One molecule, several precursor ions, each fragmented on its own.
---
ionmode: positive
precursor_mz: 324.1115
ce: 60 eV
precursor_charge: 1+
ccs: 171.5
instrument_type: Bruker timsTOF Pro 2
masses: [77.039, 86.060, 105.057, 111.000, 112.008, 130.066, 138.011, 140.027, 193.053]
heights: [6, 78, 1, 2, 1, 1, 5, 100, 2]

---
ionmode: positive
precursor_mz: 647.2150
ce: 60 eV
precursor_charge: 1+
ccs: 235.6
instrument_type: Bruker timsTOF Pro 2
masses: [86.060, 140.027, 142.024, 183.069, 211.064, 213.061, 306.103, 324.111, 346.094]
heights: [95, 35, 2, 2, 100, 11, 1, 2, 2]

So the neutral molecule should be 323.1042 from 324.1115 as [M+H]+; 323.1039 from 647.2150 as [2M+H]+.
FORMULA: C15H18ClN3O3
FRAGMENTS: from the [M+H]+ precursor, 140.027 C7H7ClN+; 138.011 C7H5ClN+; 86.060 C4H8NO+; 77.039 C6H5+
SMILES: O=C(NC1CCN(c2ccccc2Cl)C1=O)C1COCCN1
